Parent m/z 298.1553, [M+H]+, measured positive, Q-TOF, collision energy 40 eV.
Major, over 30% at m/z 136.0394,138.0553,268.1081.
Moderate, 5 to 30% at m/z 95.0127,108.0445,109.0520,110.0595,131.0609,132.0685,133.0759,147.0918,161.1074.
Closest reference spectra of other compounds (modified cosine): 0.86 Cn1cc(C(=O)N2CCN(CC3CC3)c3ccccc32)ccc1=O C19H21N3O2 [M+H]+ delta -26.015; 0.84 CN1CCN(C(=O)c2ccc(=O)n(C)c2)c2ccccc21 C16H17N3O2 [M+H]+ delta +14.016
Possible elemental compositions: C17H19N3O2 (+1.0 ppm), C12H22F3N3S (-2.1 ppm), C12H19F4N3O (+5.4 ppm); 22 CHNOPSFCl formulas within 10 ppm
Formula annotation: C17H19N3O2
From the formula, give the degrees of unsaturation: 10
Identify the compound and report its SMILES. c1cccc2c1N(CC)CCN2C(=O)c1ccc(=O)n(C)c1
